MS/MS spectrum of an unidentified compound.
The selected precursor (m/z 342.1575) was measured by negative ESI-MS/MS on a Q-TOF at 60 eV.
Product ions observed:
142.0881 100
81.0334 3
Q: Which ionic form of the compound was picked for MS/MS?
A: [M-H]-
Q: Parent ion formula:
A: C17H20N5O3-
Q: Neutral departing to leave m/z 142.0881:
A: C10H8N4O
Q: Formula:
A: C17H21N5O3
Q: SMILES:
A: O=C(Nc1cnn(Cc2cccnc2)c1)NC1CCC(C(=O)O)CC1
Q: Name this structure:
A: 4-[({1-[(pyridin-3-yl)methyl]-1H-pyrazol-4-yl}carbamoyl)amino]cyclohexane-1-carboxylic acid
